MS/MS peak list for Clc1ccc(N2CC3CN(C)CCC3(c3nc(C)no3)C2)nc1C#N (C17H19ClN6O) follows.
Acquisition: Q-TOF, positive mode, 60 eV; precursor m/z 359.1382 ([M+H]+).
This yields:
strong (>30%): 91.0546 [C7H7+] 166.0170 [C7H5ClN3+] 136.9901 [C6H2ClN2+] 108.0811 [C7H10N+] 94.0653 [C6H8N+] 120.0810 [C8H10N+] 93.0576 [C6H7N+] 230.0477 [C12H9ClN3+] 203.0347 180.0327 [C8H7ClN3+] 215.0246 121.0880 [C8H11N+] 107.0735 [C7H9N+] 204.0340 [C10H7ClN3+]
CCS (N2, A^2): 180.9
